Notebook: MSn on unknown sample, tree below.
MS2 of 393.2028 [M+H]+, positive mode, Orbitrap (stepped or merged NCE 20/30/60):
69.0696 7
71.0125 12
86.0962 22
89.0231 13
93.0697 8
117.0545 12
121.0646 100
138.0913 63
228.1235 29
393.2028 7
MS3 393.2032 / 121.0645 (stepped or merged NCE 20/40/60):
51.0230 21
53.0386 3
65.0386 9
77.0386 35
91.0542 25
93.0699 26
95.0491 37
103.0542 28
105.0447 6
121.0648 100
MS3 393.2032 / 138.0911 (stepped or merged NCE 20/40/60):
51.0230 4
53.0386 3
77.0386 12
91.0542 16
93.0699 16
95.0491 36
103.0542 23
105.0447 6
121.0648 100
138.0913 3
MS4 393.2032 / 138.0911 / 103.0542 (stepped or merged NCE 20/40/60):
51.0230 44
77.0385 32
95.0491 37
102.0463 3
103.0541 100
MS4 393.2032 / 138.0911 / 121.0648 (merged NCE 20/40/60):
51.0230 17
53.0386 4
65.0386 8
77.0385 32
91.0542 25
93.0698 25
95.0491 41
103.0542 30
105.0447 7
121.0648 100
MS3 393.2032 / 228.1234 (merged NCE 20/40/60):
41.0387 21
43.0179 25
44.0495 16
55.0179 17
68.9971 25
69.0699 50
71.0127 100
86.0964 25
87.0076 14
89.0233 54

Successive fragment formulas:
C20H29N2O6+, minus C12H20N2O5 gives C8H9O+
C20H29N2O6+, minus C12H17NO5 gives C8H12NO+, minus H5NO gives C8H7+
C20H29N2O6+, minus C12H17NO5 gives C8H12NO+, minus H3N gives C8H9O+
C20H29N2O6+, minus C9H11NO2 gives C11H18NO4+
Top-ranked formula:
C20H28N2O6
Candidate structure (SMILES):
CCOC(=O)C1OC1C(=O)NC(CC(C)C)C(=O)NCCc1ccc(O)cc1
Name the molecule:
JPM-OEt
